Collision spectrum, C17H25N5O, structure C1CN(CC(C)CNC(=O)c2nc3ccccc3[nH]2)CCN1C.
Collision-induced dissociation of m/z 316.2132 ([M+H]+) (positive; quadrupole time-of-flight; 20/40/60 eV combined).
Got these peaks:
minor (≤ 5 %): 117.046
moderate (5–30 %): 119.061 141.103 174.067 216.114
major (> 30 %): 145.040 198.161 316.214
